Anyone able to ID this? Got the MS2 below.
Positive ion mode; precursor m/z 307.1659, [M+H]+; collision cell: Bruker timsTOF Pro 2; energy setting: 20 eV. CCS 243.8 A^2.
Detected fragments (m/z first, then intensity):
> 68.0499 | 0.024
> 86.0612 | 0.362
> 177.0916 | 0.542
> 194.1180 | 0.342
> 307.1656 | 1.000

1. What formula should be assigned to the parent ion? C16H23N2O4+
2. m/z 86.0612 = C4H8NO+
3. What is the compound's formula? C16H22N2O4
4. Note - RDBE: 7
5. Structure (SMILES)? c1cc2c(cc1C(C)(C)CNC(=O)C1CC(O)CN1)OCO2
6. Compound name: N-[2-(1,3-dioxaindan-5-yl)-2-methylpropyl]-4-hydroxypyrrolidine-2-carboxamide
